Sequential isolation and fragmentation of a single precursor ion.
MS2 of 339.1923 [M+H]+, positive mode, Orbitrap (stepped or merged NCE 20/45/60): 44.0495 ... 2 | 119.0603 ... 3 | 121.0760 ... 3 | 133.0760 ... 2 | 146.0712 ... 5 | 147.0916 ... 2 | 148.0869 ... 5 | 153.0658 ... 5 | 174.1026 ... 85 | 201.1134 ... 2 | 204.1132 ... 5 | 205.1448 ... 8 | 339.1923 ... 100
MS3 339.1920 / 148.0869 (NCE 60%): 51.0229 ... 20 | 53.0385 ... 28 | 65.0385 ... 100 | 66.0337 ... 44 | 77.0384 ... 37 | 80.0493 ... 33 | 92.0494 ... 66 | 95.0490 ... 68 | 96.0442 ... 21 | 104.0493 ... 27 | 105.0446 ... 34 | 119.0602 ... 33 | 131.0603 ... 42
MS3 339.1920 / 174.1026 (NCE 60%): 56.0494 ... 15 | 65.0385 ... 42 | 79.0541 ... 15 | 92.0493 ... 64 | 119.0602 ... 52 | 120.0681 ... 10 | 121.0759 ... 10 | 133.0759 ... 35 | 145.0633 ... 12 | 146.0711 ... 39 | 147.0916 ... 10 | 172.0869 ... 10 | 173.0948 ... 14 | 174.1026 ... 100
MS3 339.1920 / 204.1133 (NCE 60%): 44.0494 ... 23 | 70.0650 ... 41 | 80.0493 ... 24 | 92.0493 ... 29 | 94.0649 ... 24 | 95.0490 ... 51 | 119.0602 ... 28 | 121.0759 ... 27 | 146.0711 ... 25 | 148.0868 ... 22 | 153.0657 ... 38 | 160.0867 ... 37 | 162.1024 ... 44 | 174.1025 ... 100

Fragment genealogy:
C18H23N6O+, minus C10H13N3O gives C8H10N3+
C18H23N6O+, minus C8H11N3O gives C10H12N3+
C18H23N6O+, minus C7H9N3 gives C11H14N3O+
Question: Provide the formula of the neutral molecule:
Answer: C18H22N6O
Question: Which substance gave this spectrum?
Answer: N-(1-{5H,6H,7H-cyclopenta[c]pyridazin-3-yl}azetidin-3-yl)-3-cyclopropyl-N-methyl-1H-pyrazole-5-carboxamide
Question: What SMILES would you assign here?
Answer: CN(C(=O)c1cc(C2CC2)[nH]n1)C1CN(c2cc3c(nn2)CCC3)C1
